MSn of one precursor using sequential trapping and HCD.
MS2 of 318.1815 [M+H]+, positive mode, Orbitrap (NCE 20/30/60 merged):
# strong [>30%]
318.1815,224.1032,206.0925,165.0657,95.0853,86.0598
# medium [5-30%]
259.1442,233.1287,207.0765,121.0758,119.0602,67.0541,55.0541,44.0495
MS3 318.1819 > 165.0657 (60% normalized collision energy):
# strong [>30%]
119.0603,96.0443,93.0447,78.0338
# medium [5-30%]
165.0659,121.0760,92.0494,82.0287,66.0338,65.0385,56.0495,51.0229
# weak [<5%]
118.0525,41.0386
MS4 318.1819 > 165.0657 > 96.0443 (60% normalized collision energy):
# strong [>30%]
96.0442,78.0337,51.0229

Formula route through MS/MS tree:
C17H24N3O3+ -(C9H15NO)-> C8H9N2O2+ -(C3H3NO)-> C5H6NO+
FORMULA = C17H23N3O3
SMILES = CC(=O)N1CCN(c2cccc(C(=O)O)n2)CC12CCCCC2
